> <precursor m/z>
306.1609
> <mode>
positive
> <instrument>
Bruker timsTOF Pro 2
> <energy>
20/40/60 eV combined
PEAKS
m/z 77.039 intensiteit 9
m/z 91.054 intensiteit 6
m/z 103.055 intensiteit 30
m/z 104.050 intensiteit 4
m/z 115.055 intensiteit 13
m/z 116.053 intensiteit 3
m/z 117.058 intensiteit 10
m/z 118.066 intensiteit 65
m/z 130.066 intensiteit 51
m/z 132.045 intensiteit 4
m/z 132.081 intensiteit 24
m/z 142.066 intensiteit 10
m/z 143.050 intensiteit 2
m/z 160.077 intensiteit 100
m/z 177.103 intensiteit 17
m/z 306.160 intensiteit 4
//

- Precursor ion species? [M+H]+
- Neutral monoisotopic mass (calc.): 305.1528
- What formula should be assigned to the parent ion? C19H20N3O+
- Peak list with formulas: 160.077 C10H10NO+, 130.066 C9H8N+, 118.066 C8H8N+
- What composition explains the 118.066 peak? C8H8N+
- Proposed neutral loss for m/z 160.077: C9H10N2
- Key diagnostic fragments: 91.054 = benzyl/tropylium; 77.039 = phenyl
- Neutral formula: C19H19N3O
- Count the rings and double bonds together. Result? 12
- Which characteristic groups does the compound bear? lactam, secondary amine, nitrile, benzene ring
- Structure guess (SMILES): C(NC(C)c1cccc(C#N)c1)C1CC(=O)Nc2ccccc21
